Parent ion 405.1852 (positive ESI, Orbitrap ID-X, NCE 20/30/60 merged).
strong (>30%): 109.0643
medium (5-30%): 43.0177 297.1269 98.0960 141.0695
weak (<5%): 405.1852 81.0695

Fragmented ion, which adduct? [M+H]+. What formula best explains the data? C21H28N2O4S. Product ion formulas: 297.1269 C14H21N2O3S+; 109.0643 C7H9O+; 98.0960 C6H12N+; 43.0177 C2H3O+. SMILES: CC(=O)c1cccc(S(=O)(=O)NCC2CCN(Cc3cc(C)oc3C)CC2)c1.
